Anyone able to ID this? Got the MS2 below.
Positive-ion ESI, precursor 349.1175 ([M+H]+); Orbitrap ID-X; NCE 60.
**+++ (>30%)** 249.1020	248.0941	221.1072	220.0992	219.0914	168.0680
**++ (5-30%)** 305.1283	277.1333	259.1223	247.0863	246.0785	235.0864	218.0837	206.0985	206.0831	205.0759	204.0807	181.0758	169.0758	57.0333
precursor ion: C20H17N2O4+
formula: C20H16N2O4
np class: Alkaloids; Tryptophan alkaloids; Pyrroloquinoline alkaloids
smiles: CCC1(O)C(=O)OCc2c1cc1n(c2=O)Cc2cc3ccccc3nc2-1
name: camptothecin
reported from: Camptotheca acuminata, Nothapodytes nimmoniana, Ophiorrhiza pumila, Ophiorrhiza liukiuensis, among others
